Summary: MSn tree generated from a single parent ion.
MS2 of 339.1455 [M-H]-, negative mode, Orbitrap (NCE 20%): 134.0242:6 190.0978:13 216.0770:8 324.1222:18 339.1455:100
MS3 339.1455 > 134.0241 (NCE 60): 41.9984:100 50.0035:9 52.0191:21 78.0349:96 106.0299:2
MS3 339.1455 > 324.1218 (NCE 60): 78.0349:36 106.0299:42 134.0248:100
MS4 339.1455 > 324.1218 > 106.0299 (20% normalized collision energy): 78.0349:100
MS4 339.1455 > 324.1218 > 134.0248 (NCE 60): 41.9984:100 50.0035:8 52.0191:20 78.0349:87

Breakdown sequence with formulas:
C18H19N4O3- -(C11H15N3O)-> C7H4NO2-
C18H19N4O3- -(CH3)-> C17H16N4O3- -(C11H12N3O2)-> C6H4NO-
C18H19N4O3- -(CH3)-> C17H16N4O3- -(C10H12N3O)-> C7H4NO2-
Based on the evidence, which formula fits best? C18H20N4O3. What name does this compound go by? 2-[2,5-dimethyl-3-(5-methyl-1,3,4-oxadiazol-2-yl)-1H-pyrrol-1-yl]-N-(4-methoxyphenyl)acetamide. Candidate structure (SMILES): n1nc(-c2cc(C)n(CC(=O)Nc3ccc(OC)cc3)c2C)oc1C.
